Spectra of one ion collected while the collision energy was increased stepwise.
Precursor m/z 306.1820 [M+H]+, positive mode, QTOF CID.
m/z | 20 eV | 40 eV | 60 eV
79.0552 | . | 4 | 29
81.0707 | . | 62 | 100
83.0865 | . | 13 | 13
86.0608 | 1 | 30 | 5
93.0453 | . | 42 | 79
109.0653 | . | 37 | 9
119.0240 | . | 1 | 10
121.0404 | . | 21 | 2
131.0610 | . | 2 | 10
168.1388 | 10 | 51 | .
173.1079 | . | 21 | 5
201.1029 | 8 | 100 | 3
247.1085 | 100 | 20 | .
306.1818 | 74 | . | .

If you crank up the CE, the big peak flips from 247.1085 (C13H15N2O3+) to 81.0707 (C6H9+).
1. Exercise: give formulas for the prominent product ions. 247.1085 C13H15N2O3+, 201.1029 C12H13N2O+, 173.1079 C11H13N2+, 168.1388 C10H18NO+, 131.0610 C8H7N2+, 121.0404 C6H5N2O+, 109.0653 C7H9O+, 93.0453 C5H5N2+
2. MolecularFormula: C16H23N3O3
3. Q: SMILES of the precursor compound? c1cc(NC2CCCC(C(=O)NC(C)C)C2)nc(C(=O)O)c1
4. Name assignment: 6-({3-[(propan-2-yl)carbamoyl]cyclohexyl}amino)pyridine-2-carboxylic acid
